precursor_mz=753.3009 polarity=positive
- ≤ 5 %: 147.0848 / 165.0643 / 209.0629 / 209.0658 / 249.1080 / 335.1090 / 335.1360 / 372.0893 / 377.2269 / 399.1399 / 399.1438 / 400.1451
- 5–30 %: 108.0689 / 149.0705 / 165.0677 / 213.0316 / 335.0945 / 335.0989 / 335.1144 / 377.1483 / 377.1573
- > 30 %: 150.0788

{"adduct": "[2M+H]+", "formula": "C19H24N2O4S", "smiles": "CCCOc1cc(C)c(C)cc1S(=O)(=O)Nc1ccc(NC(C)=O)cc1", "instrument": "Bruker timsTOF Pro 2", "collision_energy": "40 eV", "ccs": "277.4"}
